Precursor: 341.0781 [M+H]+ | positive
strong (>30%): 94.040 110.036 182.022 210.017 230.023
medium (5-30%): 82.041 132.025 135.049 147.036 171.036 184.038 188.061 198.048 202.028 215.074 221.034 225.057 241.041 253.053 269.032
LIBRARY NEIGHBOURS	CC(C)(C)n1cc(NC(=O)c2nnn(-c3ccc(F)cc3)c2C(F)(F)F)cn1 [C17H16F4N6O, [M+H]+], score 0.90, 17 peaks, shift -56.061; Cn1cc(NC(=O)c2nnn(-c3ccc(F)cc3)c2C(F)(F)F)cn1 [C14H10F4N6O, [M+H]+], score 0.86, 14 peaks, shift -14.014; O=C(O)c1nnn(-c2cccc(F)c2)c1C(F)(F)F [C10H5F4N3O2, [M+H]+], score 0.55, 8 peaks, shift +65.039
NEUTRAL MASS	340.0696
CANDIDATE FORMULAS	C8H19Cl2FN4O5 (-2.4 ppm), C13H8F4N6O (+3.7 ppm), C26H9F (+5.9 ppm), C13H16F3O5P (+6.1 ppm), C17H15ClF2O3 (+9.0 ppm); 112 CHNOPSFCl formulas within 10 ppm
FORMULA	C13H8F4N6O
PRECURSOR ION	C13H9F4N6O+
SMILES	O=C(Nc1cn[nH]c1)c1nnn(-c2cccc(F)c2)c1C(F)(F)F
NAME	1-(3-fluorophenyl)-N-(1H-pyrazol-4-yl)-5-(trifluoromethyl)-1H-1,2,3-triazole-4-carboxamide
INSTRUMENT	Bruker timsTOF Pro 2
COLLISION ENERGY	40 eV
CCS	183.4
